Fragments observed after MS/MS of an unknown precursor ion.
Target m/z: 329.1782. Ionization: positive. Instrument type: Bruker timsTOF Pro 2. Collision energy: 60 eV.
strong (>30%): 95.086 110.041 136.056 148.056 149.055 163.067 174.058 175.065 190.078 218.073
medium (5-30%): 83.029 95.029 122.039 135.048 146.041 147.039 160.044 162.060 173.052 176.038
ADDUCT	[M+H]+
FORMULA	C18H21FN4O
SMILES	Cc1c(NC(=O)N2CC3CCCC3C2)cnn1-c1ccc(F)cc1
NAME	(3aR,6aS)-N-[1-(4-fluorophenyl)-5-methyl-1H-pyrazol-4-yl]-octahydrocyclopenta[c]pyrrole-2-carboxamide
